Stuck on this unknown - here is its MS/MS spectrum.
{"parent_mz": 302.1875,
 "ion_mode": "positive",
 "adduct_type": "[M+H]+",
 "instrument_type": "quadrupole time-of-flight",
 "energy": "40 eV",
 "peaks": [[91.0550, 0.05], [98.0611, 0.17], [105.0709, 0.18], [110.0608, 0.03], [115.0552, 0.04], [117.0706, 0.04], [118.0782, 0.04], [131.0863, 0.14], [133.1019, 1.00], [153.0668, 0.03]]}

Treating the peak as [M+H]+ leaves a neutral of 302.1875 - 1.0073 = 301.1802 Da.
Accurate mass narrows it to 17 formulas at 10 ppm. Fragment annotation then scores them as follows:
C14H24FN3O3 +0.2 ppm, 88%
C15H28NO3P -1.5 ppm, 88%
C17H23N3O2 +4.0 ppm, 100%
C14H27N3O2S -7.2 ppm, 88%
C10H20FN9O +9.1 ppm, 96%
m/z 153.0668 -> C7H9N2O2+ (from C17H23N3O2); no match within C10H20FN9O.
Fragment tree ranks C17H23N3O2 first (+4.0 ppm, RDBE 8).
With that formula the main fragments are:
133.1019 C10H13+, loss of C7H11N3O2
131.0863 C10H11+, loss of C7H13N3O2
105.0709 C8H9+, loss of C9H15N3O2
98.0611 C5H8NO+, loss of C12H16N2O
91.0550 C7H7+, loss of C10H17N3O2; benzyl/tropylium
Each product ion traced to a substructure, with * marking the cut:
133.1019 *C(C)c1cc(C)cc(C)c1
131.0863 *C(C)c1cc(C)cc(C)c1
105.0709 *c1cc(C)cc(C)c1
98.0611 *c1c(C)noc1C
We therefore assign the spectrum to Cc1cc(C)cc(C(C)NC(=O)NCc2c(C)noc2C)c1, a compound of formula C17H23N3O2.
